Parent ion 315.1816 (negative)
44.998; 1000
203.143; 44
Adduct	[M+HCOO]-
Neutral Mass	270.1831
Formula	C15H26O4
Fragments	203.143 C14H19O-
Np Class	Terpenoids / Sesquiterpenoids / Drimane sesquiterpenoids
Groups	alcohol
Smiles	CC1(C)CCCC2(C)C1C(O)C=C(CO)C2(O)CO
Name	12-Hydroxy-6-epi-albrassitriol
Instrument	Orbitrap ID-X
Collision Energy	NCE 60%
